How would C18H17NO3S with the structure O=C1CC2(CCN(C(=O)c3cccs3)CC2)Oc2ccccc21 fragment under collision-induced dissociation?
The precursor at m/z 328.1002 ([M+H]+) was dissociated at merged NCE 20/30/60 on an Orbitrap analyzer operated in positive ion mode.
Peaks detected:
major [over 30%]: 110.9896 [C5H3OS+], 328.0999 [C18H18NO3S+] | moderate [5 to 30%]: 121.0281 [C7H5O2+], 201.0909 [C13H13O2+], 208.0790 [C11H14NOS+] | minor [up to 5%]: 140.0162 [C6H6NOS+], 173.0960 [C12H13O+], 310.0897 [C18H16NO2S+]
